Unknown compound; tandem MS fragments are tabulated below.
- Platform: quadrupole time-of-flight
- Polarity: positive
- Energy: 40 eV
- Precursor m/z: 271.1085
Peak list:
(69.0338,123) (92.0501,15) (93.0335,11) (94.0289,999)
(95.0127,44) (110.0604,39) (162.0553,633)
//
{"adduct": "[M+H]+", "neutral_mass": "270.1004", "precursor_ion": "C15H15N2O3+", "fragments": "162.0553 C9H8NO2+; 94.0289 C5H4NO+; 69.0338 C4H5O+", "formula": "C15H14N2O3", "smiles": "O=c1c(C)cccn1Cc1nc(-c2ccco2)oc1C"}
